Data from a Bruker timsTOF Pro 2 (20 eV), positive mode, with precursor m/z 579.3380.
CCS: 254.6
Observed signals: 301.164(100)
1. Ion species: [2M+Na]+
2. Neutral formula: C14H22N4O2
3. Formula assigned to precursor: C28H44N8NaO4+
4. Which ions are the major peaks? 301.164 C14H22N4NaO2+
